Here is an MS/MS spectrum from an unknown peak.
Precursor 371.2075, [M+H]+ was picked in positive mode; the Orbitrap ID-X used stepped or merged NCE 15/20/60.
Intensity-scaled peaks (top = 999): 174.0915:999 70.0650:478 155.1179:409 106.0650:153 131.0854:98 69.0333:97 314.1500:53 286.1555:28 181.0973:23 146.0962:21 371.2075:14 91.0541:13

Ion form [M+H]+; neutral M computed as 371.2075 - 1.0073 = 370.2002.
Within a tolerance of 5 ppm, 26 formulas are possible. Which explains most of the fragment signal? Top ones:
C20H26N4O3 -0.7 ppm, 100%
C15H27ClN8O +1.6 ppm, 100%
C13H26N10OS -2.6 ppm, 100%
Coverage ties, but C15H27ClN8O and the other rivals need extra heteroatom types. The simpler C20H26N4O3 is right (-0.7 ppm; RDBE 10).
Consistent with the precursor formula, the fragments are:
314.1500 C17H20N3O3+, loss of C3H7N
174.0915 C11H12NO+, loss of C9H15N3O2
155.1179 C8H15N2O+, loss of C12H12N2O2
131.0854 C10H11+, loss of C10H16N4O3
106.0650 C7H8N+, loss of C13H19N3O3
70.0650 C4H8N+, loss of C16H19N3O3; pyrrolinium (proline/pyrrolidine immonium)
69.0333 C4H5O+, loss of C16H22N4O2
Here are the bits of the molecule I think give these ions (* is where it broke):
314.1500 *C(=O)C1CCCN1C(=O)NCc1ccc(N2CCCC2=O)cc1
174.0915 *Cc1ccc(N2CCCC2=O)cc1
155.1179 *N1CCCC1C(=O)NC1CC1
106.0650 *NCc1ccc(*)cc1
Taken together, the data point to O=C(NC1CC1)C1CCCN1C(=O)NCc1ccc(N2CCCC2=O)cc1 (C20H26N4O3).
